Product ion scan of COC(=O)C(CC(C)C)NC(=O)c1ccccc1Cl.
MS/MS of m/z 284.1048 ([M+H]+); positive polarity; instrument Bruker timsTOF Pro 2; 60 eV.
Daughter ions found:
strong (>30%): 111.000 138.997
medium (5-30%): 74.016 75.023
